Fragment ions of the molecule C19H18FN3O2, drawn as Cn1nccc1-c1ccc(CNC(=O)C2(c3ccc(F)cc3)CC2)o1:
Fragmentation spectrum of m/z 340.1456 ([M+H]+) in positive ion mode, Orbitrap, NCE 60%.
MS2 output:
79.0539 : 5 [C6H7+] / 92.0492 : 4 / 104.0492 : 5 / 106.0649 : 9 / 115.0540 : 10 [C9H7+] / 118.0523 : 4 [C7H6N2+] / 119.0601 : 4 [C7H7N2+] / 133.0446 : 3 [C9H6F+] / 133.0759 : 15 [C8H9N2+] / 134.0599 : 4 [C8H8NO+] / 135.0603 : 36 [C9H8F+] / 147.0552 : 34 [C8H7N2O+] / 161.0709 : 100 [C9H9N2O+] / 162.0788 : 9 [C9H10N2O+]
